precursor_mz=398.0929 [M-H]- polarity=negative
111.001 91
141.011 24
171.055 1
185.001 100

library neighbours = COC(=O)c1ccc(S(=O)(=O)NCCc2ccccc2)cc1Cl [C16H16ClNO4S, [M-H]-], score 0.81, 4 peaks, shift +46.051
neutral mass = 399.0986
formula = C20H18ClN3O4
fragments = 141.011 C7H6ClO-; 111.001 C6H4Cl-
smiles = COc1ccc(C(=O)N2CCOCC2c2nc(-c3ccccc3)no2)cc1Cl
instrument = Bruker timsTOF Pro 2
collision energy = 40 eV
ccs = 193.5
